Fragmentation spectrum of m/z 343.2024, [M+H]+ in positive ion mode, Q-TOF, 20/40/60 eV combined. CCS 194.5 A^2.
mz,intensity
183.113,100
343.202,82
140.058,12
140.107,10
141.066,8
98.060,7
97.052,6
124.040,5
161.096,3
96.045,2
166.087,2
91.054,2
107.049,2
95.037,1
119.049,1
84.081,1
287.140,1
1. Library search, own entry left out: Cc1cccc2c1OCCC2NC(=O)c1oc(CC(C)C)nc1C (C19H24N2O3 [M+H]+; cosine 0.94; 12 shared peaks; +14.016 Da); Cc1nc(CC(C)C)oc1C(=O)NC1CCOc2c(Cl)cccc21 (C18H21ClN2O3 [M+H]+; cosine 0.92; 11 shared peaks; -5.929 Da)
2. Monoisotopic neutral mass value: 342.1943
3. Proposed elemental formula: C20H26N2O3
4. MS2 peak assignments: 183.113 C9H15N2O2+; 140.107 C8H14NO+; 140.058 C6H8N2O2+
5. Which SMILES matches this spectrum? Cc1nc(CC(C)C)oc1C(=O)NC1CC(C)(C)Oc2ccccc21
